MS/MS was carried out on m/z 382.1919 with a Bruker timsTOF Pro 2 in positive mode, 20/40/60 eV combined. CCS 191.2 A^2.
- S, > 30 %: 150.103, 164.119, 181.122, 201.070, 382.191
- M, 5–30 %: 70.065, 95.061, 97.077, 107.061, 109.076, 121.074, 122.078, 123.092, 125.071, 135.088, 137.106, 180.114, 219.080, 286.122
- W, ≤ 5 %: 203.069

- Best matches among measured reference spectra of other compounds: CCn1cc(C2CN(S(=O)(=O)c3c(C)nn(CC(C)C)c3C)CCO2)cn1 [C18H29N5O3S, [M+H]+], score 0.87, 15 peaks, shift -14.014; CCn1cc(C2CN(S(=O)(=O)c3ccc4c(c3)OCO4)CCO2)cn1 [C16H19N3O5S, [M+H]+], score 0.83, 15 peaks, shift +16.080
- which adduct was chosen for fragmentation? [M+H]+
- Possible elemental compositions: C17H27N5O3S (+3.1 ppm), C15H29F2N5S2 (+3.6 ppm), C19H28ClN3O3 (+7.1 ppm), C13H29ClN7O2P (+9.8 ppm); 60 CHNOPSFCl formulas within 10 ppm
- Deduce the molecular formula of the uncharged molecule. C17H27N5O3S
- Composition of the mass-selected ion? C17H28N5O3S+
- Assign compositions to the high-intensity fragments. 164.119 C9H14N3+; 150.103 C8H12N3+; 109.076 C6H9N2+
- Which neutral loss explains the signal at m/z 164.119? C8H14N2O3S
- Predicted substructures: sulfonamide; morpholine; pyrazole
- Suggested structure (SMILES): C1C(c2cnn(CC)c2)OCCN1S(=O)(=O)c1c(CC)nn(C)c1CC
